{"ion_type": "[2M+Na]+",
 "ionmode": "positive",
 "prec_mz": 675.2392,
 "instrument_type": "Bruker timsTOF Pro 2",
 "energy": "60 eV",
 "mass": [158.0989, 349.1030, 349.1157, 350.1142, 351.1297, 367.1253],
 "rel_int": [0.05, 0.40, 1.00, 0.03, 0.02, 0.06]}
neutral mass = 326.1242
formula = C16H17F3N2O2
smiles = CCc1ocnc1C(=O)N(c1cccc(C(F)(F)F)c1)C(C)C
